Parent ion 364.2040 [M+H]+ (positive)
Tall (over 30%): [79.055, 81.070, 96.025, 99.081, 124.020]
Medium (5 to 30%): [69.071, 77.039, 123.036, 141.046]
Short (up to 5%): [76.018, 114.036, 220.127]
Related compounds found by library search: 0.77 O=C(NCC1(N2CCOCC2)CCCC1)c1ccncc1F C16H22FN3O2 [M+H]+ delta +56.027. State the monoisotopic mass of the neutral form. 363.1958. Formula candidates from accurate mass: C19H26FN3O3 (+2.5 ppm), C15H25N9S (+3.7 ppm), C16H27F6NO (-8.2 ppm); 42 CHNOPSFCl formulas within 10 ppm. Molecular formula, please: C19H26FN3O3. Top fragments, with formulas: 141.046 C6H6FN2O+; 124.020 C6H3FNO+; 123.036 C6H4FN2+; 99.081 C6H11O+; 96.025 C5H3FN+; 81.070 C6H9+; 77.039 C6H5+; 69.071 C5H9+. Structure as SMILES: C(NC(=O)C1(C)CCOCC1)C1CCCC1NC(=O)c1ccc(F)cn1. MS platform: Bruker timsTOF Pro 2. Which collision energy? 60 eV. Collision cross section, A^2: 187.6.
